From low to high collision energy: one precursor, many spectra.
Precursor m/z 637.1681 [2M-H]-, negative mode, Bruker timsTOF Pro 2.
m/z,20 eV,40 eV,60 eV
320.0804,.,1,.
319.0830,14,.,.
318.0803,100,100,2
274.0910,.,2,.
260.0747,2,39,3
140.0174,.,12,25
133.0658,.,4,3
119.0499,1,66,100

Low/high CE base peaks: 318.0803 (C16H16NO4S-) / 119.0499 (C8H7O-).
Question: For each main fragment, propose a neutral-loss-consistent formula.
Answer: 318.0803 C16H16NO4S-, 260.0747 C14H14NO2S-, 140.0174 C6H6NOS-, 119.0499 C8H7O-
Question: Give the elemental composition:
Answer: C16H17NO4S
Question: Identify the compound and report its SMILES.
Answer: CC(NC(=O)Cc1ccsc1)c1ccc(OCC(=O)O)cc1
